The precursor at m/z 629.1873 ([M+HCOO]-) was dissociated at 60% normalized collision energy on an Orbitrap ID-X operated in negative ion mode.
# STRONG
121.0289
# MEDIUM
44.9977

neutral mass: 584.1894
precursor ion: C31H33O14-
fragments: 121.0289 C7H5O2-, 44.9977 CHO2-
formula: C30H32O12
rdbe: 15
class: Lipids and lipid-like molecules / Prenol lipids
np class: Terpenoids / Monoterpenoids
groups: ester, lactone, alcohol, glycoside, benzene ring
smiles: CC12CC(O)C3CC1(OC1OC(COC(=O)c4ccccc4)C(O)C(O)C1O)C3(COC(=O)c1ccccc1)C(=O)O2
name: Benzoylalbiflorin
reported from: Paeonia lactiflora, Paeonia veitchii and 1 more
